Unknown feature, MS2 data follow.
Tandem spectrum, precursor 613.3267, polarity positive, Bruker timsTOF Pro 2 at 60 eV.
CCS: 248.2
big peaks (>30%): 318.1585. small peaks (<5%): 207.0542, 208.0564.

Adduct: [2M+Na]+
Neutral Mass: 295.1685
Precursor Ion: C36H42N6NaO2+
Fragments: 318.1585 C18H21N3NaO+
Formula: C18H21N3O
Rdbe: 10
Groups: urea, benzene ring, pyridine, piperidine
Smiles: C=CC1CCN(C(=O)NCc2cccc3cccnc23)CC1
